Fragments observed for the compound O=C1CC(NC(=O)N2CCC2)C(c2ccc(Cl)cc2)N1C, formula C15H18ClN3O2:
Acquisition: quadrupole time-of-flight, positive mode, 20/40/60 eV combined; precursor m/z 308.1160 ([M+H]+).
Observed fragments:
peak_list:
  208.0532: 999  # C11H11ClNO+
  101.0715: 371  # C4H9N2O+
  116.0625: 187  # C9H8+
  115.0549: 176  # C9H7+
  173.0842: 155
  308.1166: 117  # C15H19ClN3O2+
  84.0447: 103  # C4H6NO+
  151.0315: 88  # C9H8Cl+
  144.0811: 87  # C10H10N+
  180.0585: 66  # C10H11ClN+
  125.0161: 62  # C7H6Cl+
  149.0161: 61  # C9H6Cl+
  145.0884: 47  # C10H11N+
  96.0448: 47  # C5H6NO+
  131.0741: 36  # C9H9N+
  251.0563: 35
  277.0749: 31  # C14H14ClN2O2+
  130.0660: 31  # C9H8N+
